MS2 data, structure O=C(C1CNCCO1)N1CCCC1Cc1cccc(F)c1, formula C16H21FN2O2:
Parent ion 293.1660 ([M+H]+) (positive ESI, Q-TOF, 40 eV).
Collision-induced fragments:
intense (over 30%): 86.0612 109.0458 180.1195
moderate (5 to 30%): 135.0615 163.0927 178.1035 192.1193 264.1405
Ion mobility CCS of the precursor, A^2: 165.2
